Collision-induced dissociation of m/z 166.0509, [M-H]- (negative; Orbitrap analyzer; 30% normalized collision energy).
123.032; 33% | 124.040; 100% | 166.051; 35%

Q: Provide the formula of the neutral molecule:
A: C8H9NO3
Q: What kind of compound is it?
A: Benzene and substituted derivatives / Anilides
Q: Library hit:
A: 3-Hydroxyacetaminophen
Q: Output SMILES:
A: c1(O)cc(NC(C)=O)ccc1O
